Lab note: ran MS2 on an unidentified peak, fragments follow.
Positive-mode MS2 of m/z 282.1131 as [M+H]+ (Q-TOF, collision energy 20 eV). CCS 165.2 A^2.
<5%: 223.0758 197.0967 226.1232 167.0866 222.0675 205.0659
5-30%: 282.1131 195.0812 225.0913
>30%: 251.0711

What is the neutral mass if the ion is [M+H]+? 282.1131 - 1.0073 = 281.1058 Da.
Filtering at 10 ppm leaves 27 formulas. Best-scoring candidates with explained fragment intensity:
C9H17ClFN5O2 +1.2 ppm, 98%
C8H17FN5O3P +1.8 ppm, 99%
C17H15NO3 +2.2 ppm, 99%
C9H16F5NO3 +2.8 ppm, 84%
C7H13F2N7O3 +3.7 ppm, 95%
Tie-break: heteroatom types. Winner C17H15NO3 (+2.2 ppm, RDBE 11); runner-up C8H17FN5O3P needs more element kinds.
Assigned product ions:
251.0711 C16H11O3+, loss of methylamine (CH5N)
225.0913 C15H13O2+, loss of C2H3NO
223.0758 C15H11O2+, loss of C2H5NO
197.0967 C14H13O+, loss of C3H3NO2
195.0812 C14H11O+, loss of C3H5NO2
Confirmed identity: 7-(2-methoxyphenyl)-N-methyl-1-benzofuran-2-carboxamide, C17H15NO3, CNC(=O)c1cc2cccc(-c3ccccc3OC)c2o1
